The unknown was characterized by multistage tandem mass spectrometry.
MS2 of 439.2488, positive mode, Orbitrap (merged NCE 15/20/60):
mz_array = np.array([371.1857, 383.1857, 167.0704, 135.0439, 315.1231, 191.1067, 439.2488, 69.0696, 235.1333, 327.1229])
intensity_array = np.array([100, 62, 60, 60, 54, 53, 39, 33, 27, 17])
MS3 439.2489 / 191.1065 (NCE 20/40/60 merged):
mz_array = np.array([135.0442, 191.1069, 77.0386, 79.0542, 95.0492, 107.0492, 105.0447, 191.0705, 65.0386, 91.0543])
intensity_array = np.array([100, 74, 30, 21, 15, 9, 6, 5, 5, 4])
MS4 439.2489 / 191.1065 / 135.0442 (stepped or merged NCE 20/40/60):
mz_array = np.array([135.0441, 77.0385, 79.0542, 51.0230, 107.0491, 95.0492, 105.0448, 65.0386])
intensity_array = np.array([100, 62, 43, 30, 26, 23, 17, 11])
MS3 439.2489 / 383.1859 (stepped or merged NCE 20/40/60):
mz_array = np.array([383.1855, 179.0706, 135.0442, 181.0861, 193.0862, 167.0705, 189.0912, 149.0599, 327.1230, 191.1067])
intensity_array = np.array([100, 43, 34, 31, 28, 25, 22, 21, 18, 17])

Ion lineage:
C27H35O5+, minus C15H20O3 gives C12H15O2+, minus C4H8 gives C8H7O2+
C27H35O5+, minus C4H8 gives C23H27O5+
1. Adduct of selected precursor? [M+H]+
2. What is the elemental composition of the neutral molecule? C27H34O5
3. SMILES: COc1cc2c(c(OC)c1CC=C(C)C)CC(c1ccc(O)c(CC=C(C)C)c1O)CO2
4. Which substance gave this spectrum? Licorisoflavan A
5. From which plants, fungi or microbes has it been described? Glycyrrhiza uralensis, Glycyrrhiza glabra, Glycyrrhiza aspera
